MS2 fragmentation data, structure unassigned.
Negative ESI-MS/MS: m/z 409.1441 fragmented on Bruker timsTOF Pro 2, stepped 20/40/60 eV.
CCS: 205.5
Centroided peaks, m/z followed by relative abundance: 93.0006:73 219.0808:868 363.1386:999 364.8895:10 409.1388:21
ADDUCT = [M+HCOO]-
FORMULA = C18H24N2O4S
NAME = 4-(ethanesulfonyl)-N-[(2-methyl-1-benzofuran-3-yl)methyl]piperidine-1-carboxamide
SMILES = CCS(=O)(=O)C1CCN(C(=O)NCc2c(C)oc3ccccc23)CC1
